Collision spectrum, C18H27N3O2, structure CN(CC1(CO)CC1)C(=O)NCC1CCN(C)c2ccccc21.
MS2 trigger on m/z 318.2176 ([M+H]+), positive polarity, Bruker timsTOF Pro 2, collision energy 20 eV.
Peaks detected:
BIG PEAKS [>30%]: m/z 116.107, 203.118
MID-SIZE PEAKS [5-30%]: m/z 160.112
SMALL PEAKS [<5%]: m/z 98.097, 300.207, 318.218
Ion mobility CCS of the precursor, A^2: 173.0
